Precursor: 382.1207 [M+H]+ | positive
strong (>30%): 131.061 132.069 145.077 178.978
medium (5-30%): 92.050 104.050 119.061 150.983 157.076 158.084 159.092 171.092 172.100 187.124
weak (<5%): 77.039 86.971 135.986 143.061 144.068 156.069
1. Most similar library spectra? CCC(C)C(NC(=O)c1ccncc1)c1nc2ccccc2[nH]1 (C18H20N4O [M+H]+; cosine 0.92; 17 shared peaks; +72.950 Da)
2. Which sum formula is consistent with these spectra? C18H18F3N3OS
3. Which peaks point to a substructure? 77.039 = phenyl
4. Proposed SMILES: c12ccccc1nc(C(NC(=O)c1cscc1C(F)(F)F)C(C)CC)[nH]2
5. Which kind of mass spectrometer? Bruker timsTOF Pro 2
6. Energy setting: 60 eV
7. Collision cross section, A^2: 185.4
